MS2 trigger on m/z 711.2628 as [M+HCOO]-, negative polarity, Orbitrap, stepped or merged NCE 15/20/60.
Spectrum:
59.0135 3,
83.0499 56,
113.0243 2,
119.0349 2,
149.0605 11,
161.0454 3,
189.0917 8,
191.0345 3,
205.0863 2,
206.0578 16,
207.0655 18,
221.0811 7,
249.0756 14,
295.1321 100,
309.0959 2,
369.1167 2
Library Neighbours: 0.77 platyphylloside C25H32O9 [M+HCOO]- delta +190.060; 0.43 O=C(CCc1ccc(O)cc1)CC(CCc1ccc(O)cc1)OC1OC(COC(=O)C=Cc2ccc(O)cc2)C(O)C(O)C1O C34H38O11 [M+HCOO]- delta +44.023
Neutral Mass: 666.2676
Formula: C36H42O12
Precursor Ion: C37H43O14-
Fragments: 295.1321 C19H19O3-, 207.0655 C11H11O4-, 83.0499 C5H7O-
Diagnostic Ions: 59.0135 = acetate or sugar cross-ring ion
Smiles: COc1ccc(C=CC(=O)OCC2OC(OC(CCc3ccc(O)cc3)CC(=O)CCc3ccc(O)cc3)C(O)C(O)C2O)cc1OC
